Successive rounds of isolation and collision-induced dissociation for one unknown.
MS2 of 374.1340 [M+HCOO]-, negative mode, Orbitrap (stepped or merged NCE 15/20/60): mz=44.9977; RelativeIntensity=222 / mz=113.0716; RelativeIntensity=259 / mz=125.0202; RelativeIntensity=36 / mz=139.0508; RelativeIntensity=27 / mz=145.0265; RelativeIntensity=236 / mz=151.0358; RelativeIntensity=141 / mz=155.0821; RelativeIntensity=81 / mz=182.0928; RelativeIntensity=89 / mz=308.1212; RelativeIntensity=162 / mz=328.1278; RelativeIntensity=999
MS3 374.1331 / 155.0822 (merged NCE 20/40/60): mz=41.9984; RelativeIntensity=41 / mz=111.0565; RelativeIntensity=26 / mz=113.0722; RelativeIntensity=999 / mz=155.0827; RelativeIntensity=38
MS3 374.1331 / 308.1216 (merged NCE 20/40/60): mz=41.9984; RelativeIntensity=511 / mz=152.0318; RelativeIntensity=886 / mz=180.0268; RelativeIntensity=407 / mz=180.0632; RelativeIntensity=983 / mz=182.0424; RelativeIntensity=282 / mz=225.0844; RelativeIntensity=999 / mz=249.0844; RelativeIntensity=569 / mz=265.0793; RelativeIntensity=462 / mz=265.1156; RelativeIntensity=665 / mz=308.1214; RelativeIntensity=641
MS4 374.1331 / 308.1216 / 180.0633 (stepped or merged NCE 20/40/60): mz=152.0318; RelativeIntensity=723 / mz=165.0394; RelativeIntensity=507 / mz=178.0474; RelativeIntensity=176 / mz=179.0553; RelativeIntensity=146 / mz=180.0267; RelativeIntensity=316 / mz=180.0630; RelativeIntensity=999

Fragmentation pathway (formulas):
C16H19F3N3O4-, minus C9H8F3NO2 gives C7H11N2O2-
C16H19F3N3O4-, minus CH3FO2 gives C15H16F2N3O2-, minus C5H8N2O2 gives C10H8F2N-
1. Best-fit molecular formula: C15H18F3N3O2
2. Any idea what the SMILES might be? NC(CC(=O)NCC(=O)NC1CC1)Cc1cc(F)c(F)cc1F
